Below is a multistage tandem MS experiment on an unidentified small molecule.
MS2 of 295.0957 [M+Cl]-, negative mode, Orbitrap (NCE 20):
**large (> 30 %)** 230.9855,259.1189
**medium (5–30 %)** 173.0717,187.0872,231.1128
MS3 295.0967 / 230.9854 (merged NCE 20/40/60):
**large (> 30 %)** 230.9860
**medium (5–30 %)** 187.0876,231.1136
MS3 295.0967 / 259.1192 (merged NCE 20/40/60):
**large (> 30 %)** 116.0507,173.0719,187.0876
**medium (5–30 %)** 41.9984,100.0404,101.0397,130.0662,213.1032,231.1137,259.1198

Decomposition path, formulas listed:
C13H16ClN4O2-, minus ClH gives C13H15N4O2-
Question: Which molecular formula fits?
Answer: C13H16N4O2
Question: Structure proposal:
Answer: C(C(=O)NCC(C)O)n1cc(-c2ccccc2)nn1
